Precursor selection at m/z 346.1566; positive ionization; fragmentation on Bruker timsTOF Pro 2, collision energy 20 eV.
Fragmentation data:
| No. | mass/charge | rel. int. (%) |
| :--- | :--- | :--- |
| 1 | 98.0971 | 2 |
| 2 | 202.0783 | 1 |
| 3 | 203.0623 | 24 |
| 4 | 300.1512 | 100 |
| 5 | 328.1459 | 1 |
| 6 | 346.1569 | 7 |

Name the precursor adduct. [M+H]+
Mass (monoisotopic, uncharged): 345.1489
Possible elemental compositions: C18H20FN3O3 (+1.3 ppm), C13H21ClFN7O (+3.8 ppm), C21H19N3O2 (+4.6 ppm), C13H26F2NO5P (-6.8 ppm); 59 CHNOPSFCl formulas within 10 ppm
MolecularFormula: C18H20FN3O3
What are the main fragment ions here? 300.1512 C17H19FN3O+, 203.0623 C11H8FN2O+
Precursor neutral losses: CH2O2 (formic acid (or H2O + CO)) to 300.1512
Structure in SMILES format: Cn1nc(C(=O)NC2(C(=O)O)CCCCC2)cc1-c1ccc(F)cc1
